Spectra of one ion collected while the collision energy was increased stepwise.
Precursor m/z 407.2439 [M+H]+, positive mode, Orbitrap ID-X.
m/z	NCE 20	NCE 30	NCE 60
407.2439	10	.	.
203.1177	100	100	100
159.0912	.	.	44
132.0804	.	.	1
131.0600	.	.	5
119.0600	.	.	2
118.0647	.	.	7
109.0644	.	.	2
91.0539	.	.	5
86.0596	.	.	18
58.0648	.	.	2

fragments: 203.1177 C12H15N2O+, 159.0912 C10H11N2+, 86.0596 C4H8NO+
formula: C24H30N4O2
smiles: Cc1ccc(N=C(C(=Nc2ccc(C)cc2)N2CCOCC2)N2CCOCC2)cc1
